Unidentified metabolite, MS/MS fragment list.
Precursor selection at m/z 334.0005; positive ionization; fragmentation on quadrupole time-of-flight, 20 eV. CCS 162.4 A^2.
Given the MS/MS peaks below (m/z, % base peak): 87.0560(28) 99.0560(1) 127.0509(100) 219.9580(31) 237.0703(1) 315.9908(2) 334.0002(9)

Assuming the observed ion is [M+H]+, M is 334.0005 - 1.0073 = 332.9932 Da.
Elemental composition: C11H10BrF2N3O2, +2.3 ppm, RDBE 7.
Fragment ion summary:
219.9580 C7H5BrF2N+, loss of C4H6N2O2
127.0509 C5H7N2O2+, loss of C6H4BrF2N
87.0560 C3H7N2O+, loss of C8H4BrF2NO
Which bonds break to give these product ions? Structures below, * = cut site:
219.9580 *CNc1cc(Br)c(F)cc1F
127.0509 *CC(=O)N1CCNC1=O
87.0560 *N1CCNC1=O
It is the C11H10BrF2N3O2 compound drawn as O=C(CNc1cc(Br)c(F)cc1F)N1CCNC1=O.
